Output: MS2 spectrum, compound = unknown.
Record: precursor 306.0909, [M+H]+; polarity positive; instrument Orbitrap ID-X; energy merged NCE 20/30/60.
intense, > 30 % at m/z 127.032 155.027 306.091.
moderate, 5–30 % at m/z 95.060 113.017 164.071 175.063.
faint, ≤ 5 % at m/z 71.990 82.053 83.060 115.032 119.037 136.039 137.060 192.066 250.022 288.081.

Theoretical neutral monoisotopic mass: 305.0834
What's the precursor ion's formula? C14H16N3O3S+
The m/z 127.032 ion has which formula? C5H7N2S+
Write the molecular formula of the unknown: C14H15N3O3S
Ring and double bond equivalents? 9
Deduced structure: Cn1ccnc1SCC(=O)Nc1ccc2c(c1)OCCO2
Exam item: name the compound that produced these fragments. N-(2,3-dihydro-1,4-benzodioxin-6-yl)-2-[(1-methyl-1H-imidazol-2-yl)sulfanyl]acetamide
